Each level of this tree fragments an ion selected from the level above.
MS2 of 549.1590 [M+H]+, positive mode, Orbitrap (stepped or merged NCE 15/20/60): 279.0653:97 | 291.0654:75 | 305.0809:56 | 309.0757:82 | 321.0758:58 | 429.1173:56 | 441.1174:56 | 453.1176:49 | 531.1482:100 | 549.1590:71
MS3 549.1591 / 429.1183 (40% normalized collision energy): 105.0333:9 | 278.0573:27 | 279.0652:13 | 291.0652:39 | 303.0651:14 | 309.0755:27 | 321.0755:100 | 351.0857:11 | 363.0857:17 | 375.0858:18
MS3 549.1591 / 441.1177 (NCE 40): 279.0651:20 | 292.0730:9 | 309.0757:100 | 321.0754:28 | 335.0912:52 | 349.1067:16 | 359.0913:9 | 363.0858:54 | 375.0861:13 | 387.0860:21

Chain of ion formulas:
C26H29O13+, minus C4H8O4 gives C22H21O9+
C26H29O13+, minus C3H8O4 gives C23H21O9+
Determine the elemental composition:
C26H28O13
Chemical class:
Flavonoids / Flavonoid glycosides
Compound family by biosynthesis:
Shikimates and Phenylpropanoids / Flavonoids / Flavones
Structure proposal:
O=c1cc(-c2ccccc2)oc2c(C3OCC(O)C(O)C3O)c(O)c(C3OC(CO)C(O)C(O)C3O)c(O)c12
Identified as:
Chrysin 6-C-glucoside 8-C-arabinoside
